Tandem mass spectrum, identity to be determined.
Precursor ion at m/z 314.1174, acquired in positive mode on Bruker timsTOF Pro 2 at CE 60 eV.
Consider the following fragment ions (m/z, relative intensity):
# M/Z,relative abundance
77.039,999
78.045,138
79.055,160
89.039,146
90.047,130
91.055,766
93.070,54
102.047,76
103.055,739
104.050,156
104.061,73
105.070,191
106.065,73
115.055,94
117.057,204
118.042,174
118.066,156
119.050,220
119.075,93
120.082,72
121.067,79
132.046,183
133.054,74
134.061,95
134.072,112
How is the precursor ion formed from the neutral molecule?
[M+H]+
Anyone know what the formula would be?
C13H19N3O4S
Functional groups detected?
methoxy, sulfonamide, urea, benzene ring
Structure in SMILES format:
C=CCNC(=O)NCCc1ccc(OC)c(S(N)(=O)=O)c1
